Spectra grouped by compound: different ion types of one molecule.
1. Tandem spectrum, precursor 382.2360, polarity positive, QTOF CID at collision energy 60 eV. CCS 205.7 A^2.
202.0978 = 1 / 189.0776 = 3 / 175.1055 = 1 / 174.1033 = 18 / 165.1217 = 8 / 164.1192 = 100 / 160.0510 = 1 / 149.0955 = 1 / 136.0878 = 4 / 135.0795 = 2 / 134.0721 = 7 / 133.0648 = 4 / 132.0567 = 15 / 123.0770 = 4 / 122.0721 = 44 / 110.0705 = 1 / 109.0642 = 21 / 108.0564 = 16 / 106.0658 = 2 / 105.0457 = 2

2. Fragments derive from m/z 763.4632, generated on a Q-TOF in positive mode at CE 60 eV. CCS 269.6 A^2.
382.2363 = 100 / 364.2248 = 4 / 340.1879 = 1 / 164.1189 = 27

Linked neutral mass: 381.2287 from 382.2360 as [M+H]+, 381.2280 from 763.4632 as [2M+H]+
1. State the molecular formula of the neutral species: C20H27N7O
2. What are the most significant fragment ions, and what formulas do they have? from the [2M+H]+ precursor, 382.2363 C20H28N7O+, 364.2248 C20H26N7+, 164.1189 C9H14N3+
3. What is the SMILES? Cc1cc(C(=O)NCCc2nnc3n2CCCCC3)c2cnn(C(C)C)c2n1
